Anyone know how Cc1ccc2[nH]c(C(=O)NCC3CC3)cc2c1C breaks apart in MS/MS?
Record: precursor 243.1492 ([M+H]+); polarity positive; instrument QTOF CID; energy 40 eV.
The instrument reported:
115.055:0.04
117.070:1.00
130.066:0.09
131.074:0.31
143.074:0.04
144.081:0.67
146.097:0.25
171.069:0.05
172.077:0.91
